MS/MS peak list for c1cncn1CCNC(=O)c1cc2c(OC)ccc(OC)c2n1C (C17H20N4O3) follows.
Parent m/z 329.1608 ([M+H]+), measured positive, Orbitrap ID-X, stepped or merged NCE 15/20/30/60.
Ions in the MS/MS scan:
Abundant, over 30%:
231.077 [C12H11N2O3+] 261.123 [C14H17N2O3+]
Less abundant, 5 to 30%:
149.060 190.086 [C11H12NO2+] 218.081 [C12H12NO3+] 246.100 [C13H14N2O3+] 329.160 [C17H21N4O3+]
Low abundance, up to 5%:
188.034 188.071 [C11H10NO2+]
